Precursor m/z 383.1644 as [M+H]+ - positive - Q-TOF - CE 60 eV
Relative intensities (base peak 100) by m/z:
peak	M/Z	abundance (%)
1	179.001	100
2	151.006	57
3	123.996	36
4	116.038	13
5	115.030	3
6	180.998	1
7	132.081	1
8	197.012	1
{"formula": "C21H23ClN4O", "smiles": "c1cc(Cl)cc2cc(C(=O)NCC(c3ccc(C)cc3)N3CCCC3)nn12"}
